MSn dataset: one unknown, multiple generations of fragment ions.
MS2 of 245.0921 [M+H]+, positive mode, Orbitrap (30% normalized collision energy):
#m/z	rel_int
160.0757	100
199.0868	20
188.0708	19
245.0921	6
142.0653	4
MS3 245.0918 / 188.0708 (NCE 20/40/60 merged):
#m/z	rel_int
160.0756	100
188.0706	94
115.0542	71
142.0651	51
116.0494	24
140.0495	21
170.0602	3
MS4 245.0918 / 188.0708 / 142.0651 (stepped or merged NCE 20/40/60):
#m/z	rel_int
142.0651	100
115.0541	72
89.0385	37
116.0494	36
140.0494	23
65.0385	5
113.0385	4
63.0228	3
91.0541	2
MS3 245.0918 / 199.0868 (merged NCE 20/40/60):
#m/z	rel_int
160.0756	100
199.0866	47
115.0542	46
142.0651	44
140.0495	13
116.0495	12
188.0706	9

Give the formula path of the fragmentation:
C13H13N2O3+, minus C2H3NO gives C11H10NO2+, minus CH2O2 gives C10H8N+
C13H13N2O3+, minus CH2O2 gives C12H11N2O+
1. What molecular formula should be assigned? C13H12N2O3
2. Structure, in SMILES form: Cc1cc(C(=O)NCC(=O)O)nc2ccccc12
